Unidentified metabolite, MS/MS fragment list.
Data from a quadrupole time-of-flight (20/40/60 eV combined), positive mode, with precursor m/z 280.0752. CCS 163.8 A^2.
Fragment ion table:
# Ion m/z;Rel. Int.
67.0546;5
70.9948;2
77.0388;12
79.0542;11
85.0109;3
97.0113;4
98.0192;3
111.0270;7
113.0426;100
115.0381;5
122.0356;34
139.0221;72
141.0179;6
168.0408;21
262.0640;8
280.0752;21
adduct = [M+H]+
formula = C12H13N3O3S
smiles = Cc1cc(C)c(C(=O)Nc2ccn(CC(=O)O)n2)s1
